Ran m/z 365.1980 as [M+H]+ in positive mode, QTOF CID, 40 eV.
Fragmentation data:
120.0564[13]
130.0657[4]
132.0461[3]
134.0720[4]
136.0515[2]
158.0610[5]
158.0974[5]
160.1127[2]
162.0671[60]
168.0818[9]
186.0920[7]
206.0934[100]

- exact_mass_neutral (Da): 364.1899
- Proposed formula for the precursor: C21H25N4O2+
- Annotate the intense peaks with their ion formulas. 206.0934 C10H12N3O2+, 162.0671 C8H8N3O+, 120.0564 C6H6N3+
- Can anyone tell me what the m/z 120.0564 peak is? C6H6N3+
- For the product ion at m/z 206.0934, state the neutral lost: C11H13N
- Deduce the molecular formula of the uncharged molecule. C21H24N4O2
- Hydrogen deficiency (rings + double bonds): 12
- List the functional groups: urea; benzene ring; pyridine; morpholine
- Structure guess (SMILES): O=C(Nc1cccnc1N1CCOCC1)N1CC2(CCC2)c2ccccc21
